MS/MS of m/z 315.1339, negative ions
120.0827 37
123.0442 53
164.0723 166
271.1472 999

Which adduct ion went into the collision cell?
[M-H]-
Top-ranked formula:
C17H20N2O4
Best-matching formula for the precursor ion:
C17H19N2O4-
Interpreted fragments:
271.1472 C16H19N2O2-; 164.0723 C9H10NO2-; 120.0827 C8H10N-
Name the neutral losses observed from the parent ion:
CO2 (carbon dioxide) to 271.1472
Structure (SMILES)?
C(C(=O)O)c1ccccc1NC(=O)CC(C)c1c(C)noc1C
MS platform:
Bruker timsTOF Pro 2
Which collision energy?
20 eV
Collision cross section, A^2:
176.0
